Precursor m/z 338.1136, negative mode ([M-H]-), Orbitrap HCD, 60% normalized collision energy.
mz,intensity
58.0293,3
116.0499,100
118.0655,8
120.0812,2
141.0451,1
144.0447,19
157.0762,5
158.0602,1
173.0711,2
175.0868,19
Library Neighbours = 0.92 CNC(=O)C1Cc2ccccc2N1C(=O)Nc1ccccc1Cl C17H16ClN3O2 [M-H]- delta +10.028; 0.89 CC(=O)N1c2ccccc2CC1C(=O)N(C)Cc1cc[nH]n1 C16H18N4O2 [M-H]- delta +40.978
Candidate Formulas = C13H26ClN3OS2 (+0.9 ppm), C10H18F5N3O4 (-2.6 ppm), C17H20F2NO2P (+2.7 ppm), C18H17N3O4 (-3.0 ppm), C7H18F4N7O2P (+3.8 ppm); 31 CHNOPSFCl formulas within 5 ppm
Formula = C18H17N3O4
Fragments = 175.0868 C10H11N2O-; 157.0762 C10H9N2-; 144.0447 C9H6NO-; 118.0655 C8H8N-; 116.0499 C8H6N-
Smiles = CNC(=O)C1Cc2ccccc2N1C(=O)Nc1ccc2c(c1)OCO2
